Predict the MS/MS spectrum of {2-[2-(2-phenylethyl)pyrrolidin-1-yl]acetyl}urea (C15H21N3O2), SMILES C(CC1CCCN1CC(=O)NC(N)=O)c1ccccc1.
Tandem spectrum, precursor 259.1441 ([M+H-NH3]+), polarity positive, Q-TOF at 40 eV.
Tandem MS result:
ABUNDANT (> 30 %): [84.0807 [C5H10N+] 91.0544 [C7H7+] 117.0702 [C9H9+]]
LESS ABUNDANT (5–30 %): [85.0389 [C3H5N2O+] 115.0548 [C9H7+] 129.0705 [C10H9+]]
LOW ABUNDANCE (≤ 5 %): [96.0808 [C6H10N+] 105.0695 [C8H9+] 128.0632 [C10H8+] 131.0882 188.1447 [C13H18N+]]
